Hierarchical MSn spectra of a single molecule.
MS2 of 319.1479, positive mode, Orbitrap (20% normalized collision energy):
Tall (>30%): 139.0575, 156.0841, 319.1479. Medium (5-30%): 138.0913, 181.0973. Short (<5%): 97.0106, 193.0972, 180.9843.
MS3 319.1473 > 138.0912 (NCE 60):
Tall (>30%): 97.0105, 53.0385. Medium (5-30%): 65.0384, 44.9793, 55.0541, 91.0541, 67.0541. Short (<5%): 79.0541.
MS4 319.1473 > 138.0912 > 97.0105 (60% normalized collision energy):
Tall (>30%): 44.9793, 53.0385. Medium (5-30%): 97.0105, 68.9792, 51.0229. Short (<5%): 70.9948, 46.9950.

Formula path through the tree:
C17H23N2O2S+ -(C9H11NOS)-> C8H12NO+
- Adduct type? [M+H]+
- What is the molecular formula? C17H22N2O2S
- Structure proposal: CCOc1ccc(NC(=O)NCC(C)(C)c2ccsc2)cc1
